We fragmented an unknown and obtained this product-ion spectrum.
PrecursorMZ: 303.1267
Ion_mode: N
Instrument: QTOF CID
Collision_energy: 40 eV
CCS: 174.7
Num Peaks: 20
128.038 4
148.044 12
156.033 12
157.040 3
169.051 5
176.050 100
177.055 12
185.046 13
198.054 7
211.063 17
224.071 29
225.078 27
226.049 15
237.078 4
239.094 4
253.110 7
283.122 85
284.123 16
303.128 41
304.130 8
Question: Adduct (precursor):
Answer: [M-H]-
Question: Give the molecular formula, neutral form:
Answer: C15H17FN4O2
Question: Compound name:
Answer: rac-(2R,3S)-2-ethyl-N-[2-fluoro-4-(1H-1,2,4-triazol-3-yl)phenyl]oxolane-3-carboxamide
Question: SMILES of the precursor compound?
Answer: CCC1OCCC1C(=O)Nc1ccc(-c2nc[nH]n2)cc1F
